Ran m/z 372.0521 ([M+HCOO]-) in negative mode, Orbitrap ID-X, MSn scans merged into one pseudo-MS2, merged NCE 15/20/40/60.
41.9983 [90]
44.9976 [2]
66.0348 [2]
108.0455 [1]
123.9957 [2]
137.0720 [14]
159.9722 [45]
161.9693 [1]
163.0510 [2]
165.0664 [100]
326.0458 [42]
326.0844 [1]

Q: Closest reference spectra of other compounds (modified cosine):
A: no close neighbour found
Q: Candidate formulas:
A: C14H15Cl2N3O2 (-0.7 ppm), C9H14FN3O7S (+0.8 ppm), C8H16ClF2NO8 (+2.0 ppm), C10H10FN7O3S (-3.3 ppm), C10H7F6N5O (-4.8 ppm); 44 CHNOPSFCl formulas within 5 ppm
Q: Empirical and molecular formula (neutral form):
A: C14H15Cl2N3O2
Q: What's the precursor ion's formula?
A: C15H16Cl2N3O4-
Q: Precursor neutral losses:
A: CH2O2 (formic acid from the adduct) to 326.0458
Q: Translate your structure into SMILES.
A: c1(C(O)CNC(=O)Nc2ccc(Cl)c(Cl)c2)cccn1C
